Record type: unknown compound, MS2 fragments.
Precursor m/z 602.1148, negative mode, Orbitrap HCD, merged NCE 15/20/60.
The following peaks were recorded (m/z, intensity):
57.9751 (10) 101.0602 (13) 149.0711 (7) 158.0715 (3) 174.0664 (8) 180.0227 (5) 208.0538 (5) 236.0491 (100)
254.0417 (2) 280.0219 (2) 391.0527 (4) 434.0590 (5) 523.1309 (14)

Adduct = [M+Cl]-
Formula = C23H29N5O8S2
Class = Organoheterocyclic compounds > Lactams > Beta lactams
Smiles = CCC=C(C(=O)NC1C(=O)N2C(C(=O)OCOC(=O)C(C)(C)C)=C(COC(N)=O)CSC12)c1csc(N)n1
Name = Cefcapene pivoxil
